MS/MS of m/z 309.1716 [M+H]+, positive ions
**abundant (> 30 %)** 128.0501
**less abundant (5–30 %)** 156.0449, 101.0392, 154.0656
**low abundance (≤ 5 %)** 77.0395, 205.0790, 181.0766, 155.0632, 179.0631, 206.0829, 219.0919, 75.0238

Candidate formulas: C18H20N4O (+2.0 ppm), C17H25ClN2O (-4.0 ppm), C12H25ClN4O3 (+9.1 ppm); 25 CHNOPSFCl formulas within 10 ppm
Give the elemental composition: C18H20N4O
Major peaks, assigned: 156.0449 C10H6NO+, 155.0632 C10H7N2+, 128.0501 C9H6N+, 77.0395 C6H5+
Write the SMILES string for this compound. c1ccc(C(=O)Nc2c(C)nn(C(C)C)c2C)c2ncccc12
Instrument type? Bruker timsTOF Pro 2
Collision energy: 60 eV
CCS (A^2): 179.1
